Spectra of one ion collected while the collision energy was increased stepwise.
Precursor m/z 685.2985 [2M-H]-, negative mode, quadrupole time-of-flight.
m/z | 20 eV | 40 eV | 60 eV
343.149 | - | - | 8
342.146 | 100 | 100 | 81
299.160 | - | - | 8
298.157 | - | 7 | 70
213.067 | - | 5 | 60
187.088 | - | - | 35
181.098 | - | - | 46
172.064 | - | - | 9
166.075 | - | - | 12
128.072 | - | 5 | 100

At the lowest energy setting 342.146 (C18H20N3O4-) is the base peak; at the highest, 128.072 (C6H10NO2-) is.
- Which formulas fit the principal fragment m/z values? 342.146 C18H20N3O4-, 298.157 C17H20N3O2-, 213.067 C12H9N2O2-, 187.088 C11H11N2O-, 181.098 C9H13N2O2-, 128.072 C6H10NO2-
- What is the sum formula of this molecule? C18H21N3O4
- Chemical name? 1-(2-{1-[3-(cyanomethyl)phenyl]-N-methylformamido}acetyl)piperidine-3-carboxylic acid
- Which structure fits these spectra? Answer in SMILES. C1CCC(C(=O)O)CN1C(=O)CN(C)C(=O)c1cccc(CC#N)c1
